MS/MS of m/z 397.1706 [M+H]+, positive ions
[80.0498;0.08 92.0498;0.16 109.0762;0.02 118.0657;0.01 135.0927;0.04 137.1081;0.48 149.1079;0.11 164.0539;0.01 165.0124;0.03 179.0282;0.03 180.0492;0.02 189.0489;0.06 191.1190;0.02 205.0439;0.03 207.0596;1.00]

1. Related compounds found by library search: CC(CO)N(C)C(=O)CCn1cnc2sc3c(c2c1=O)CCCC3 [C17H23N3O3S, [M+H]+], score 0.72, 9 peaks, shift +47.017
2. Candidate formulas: C10H27ClF2N8O2S (-0.3 ppm), C21H24N4O2S (+3.3 ppm), C16H30ClF4O2P (+6.4 ppm), C23H25FN2OS (-9.7 ppm); 120 CHNOPSFCl formulas within 10 ppm
3. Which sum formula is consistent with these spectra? C21H24N4O2S
4. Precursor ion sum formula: C21H25N4O2S+
5. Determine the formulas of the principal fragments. 207.0596 C10H11N2OS+, 137.1081 C8H13N2+, 92.0498 C6H6N+
6. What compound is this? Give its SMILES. CCN(Cc1ccccn1)C(=O)CCn1cnc2sc3c(c2c1=O)CCCC3
7. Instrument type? Bruker timsTOF Pro 2
8. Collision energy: 60 eV
9. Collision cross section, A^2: 189.9
